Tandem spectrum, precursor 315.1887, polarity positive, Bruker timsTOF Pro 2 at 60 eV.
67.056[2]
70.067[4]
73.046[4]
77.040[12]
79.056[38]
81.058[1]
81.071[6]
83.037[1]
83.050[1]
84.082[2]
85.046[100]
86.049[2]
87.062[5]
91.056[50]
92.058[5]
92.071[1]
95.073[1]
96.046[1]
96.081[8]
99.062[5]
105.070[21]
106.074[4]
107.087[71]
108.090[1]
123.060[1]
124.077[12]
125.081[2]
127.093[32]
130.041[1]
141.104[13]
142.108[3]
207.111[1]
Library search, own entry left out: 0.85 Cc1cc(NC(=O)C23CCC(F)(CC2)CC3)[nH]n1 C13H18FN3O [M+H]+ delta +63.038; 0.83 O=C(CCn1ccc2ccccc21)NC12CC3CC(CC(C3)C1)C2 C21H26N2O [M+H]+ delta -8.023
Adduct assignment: [M+H]+
Candidate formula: C16H24F2N2O2
Top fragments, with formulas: 141.104 C7H13N2O+; 127.093 C8H12F+; 105.070 C8H9+; 99.062 C6H8F+; 96.081 C6H10N+; 87.062 C5H8F+; 85.046 C5H6F+; 81.071 C6H9+
Diagnostic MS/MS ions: 70.067 = pyrrolinium (proline/pyrrolidine immonium)
Degree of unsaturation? 5
Give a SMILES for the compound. CCC1(C(=O)N2CCCC3C(=O)NCC32)CCC(F)(F)CC1
Which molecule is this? (4aR,7aS)-1-(1-ethyl-4,4-difluorocyclohexanecarbonyl)-octahydro-1H-pyrrolo[3,4-b]pyridin-5-one
